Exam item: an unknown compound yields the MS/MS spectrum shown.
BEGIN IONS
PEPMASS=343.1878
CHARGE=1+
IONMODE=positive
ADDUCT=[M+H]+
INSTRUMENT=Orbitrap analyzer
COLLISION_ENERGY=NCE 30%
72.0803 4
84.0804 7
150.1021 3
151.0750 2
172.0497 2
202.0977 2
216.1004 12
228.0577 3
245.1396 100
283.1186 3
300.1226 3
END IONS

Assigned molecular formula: C17H22N6O2. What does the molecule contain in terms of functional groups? tertiary amine; aniline nitrogen; benzene ring; piperazine; imidazole. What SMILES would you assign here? CCc1noc(C(C)N2CCN(c3cccc4[nH]c(=O)[nH]c34)CC2)n1.
